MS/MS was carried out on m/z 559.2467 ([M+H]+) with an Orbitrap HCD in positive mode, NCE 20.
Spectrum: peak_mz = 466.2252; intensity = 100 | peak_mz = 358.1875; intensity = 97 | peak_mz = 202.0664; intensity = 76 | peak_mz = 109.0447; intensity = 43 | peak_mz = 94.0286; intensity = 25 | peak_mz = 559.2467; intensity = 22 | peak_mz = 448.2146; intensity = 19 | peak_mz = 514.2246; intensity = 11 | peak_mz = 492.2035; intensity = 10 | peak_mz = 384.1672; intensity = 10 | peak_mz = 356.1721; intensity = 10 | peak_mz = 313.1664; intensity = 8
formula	C30H31FN6O4
smiles	COc1c(C)cc(NC(=O)c2nn(Cc3ccc(F)cc3)c3c2CN(C(=O)c2ccc[nH]2)CC3(C)C(N)=O)cc1C
